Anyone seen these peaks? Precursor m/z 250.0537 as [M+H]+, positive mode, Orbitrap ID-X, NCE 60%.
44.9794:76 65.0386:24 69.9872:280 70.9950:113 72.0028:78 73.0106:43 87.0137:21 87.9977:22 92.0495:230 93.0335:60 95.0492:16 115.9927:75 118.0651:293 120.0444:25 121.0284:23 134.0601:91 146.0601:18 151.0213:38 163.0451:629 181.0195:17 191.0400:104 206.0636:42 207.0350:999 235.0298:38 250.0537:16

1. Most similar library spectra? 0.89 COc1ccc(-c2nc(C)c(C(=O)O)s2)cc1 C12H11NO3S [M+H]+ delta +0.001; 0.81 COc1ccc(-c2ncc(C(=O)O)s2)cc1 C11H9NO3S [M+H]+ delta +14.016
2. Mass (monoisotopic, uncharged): 249.0460
3. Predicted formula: C12H11NO3S
4. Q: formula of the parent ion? C12H12NO3S+
5. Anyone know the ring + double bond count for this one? 8
6. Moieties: carboxylic acid; methoxy; benzene ring; thiazole
7. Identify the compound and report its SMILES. c1(-c2cccc(OC)c2)nc(C)c(C(=O)O)s1
